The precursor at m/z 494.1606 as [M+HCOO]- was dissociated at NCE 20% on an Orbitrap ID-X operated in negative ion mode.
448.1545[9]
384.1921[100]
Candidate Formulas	C12H26F6N5O4P (-0.6 ppm), C21H27N3O6S (+0.8 ppm), C18H31ClF3NO4S (+2.1 ppm); 100 CHNOPSFCl formulas within 5 ppm
Formula	C21H27N3O6S
Precursor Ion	C22H28N3O8S-
Smiles	CCOc1cc(C(=O)Nc2ccc3c(c2)N(C)S(=O)(=O)N3C)cc(OCC)c1OCC
